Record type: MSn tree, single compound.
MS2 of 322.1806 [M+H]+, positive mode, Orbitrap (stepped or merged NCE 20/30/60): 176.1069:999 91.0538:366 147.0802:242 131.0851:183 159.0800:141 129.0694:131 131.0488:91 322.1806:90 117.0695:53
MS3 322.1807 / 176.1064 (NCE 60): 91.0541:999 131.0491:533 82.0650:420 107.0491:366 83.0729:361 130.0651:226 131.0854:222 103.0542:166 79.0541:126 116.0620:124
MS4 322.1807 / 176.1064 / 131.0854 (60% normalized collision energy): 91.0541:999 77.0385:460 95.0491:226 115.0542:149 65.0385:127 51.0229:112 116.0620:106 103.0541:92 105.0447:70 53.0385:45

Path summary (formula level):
C21H24NO2+, minus C10H10O gives C11H14NO+, minus CH3NO gives C10H11+
Formula: C21H23NO2
Smiles: O=C(CCCc1ccccc1)NCCCc1cc2ccccc2o1
Name: N-(3-(benzofuran-2-yl)propyl)-4-phenylbutanamide
